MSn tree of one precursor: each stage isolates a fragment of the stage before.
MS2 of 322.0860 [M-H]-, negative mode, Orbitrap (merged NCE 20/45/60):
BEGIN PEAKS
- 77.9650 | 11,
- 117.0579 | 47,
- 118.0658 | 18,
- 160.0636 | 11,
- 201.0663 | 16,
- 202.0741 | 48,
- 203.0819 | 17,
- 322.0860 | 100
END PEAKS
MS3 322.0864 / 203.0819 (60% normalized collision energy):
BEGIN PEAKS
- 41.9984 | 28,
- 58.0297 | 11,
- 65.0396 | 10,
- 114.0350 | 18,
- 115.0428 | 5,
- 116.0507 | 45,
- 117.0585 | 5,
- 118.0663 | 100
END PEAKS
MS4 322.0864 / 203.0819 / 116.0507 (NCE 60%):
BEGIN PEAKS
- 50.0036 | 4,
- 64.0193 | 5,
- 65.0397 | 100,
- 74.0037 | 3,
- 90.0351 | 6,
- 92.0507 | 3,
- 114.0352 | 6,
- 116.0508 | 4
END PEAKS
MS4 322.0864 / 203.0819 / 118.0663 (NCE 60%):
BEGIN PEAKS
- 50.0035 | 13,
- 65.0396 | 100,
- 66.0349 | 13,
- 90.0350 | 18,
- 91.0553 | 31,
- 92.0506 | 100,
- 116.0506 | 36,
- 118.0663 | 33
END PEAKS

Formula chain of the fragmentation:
C14H16N3O4S-, minus C3H5NO2S gives C11H11N2O2-, minus C3H5NO2 gives C8H6N-
C14H16N3O4S-, minus C3H5NO2S gives C11H11N2O2-, minus C3H3NO2 gives C8H8N-
1. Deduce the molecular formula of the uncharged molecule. C14H17N3O4S
2. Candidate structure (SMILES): O=C1CC(c2ccc(NS(=O)(=O)N3CCC3)cc2)CC(=O)N1
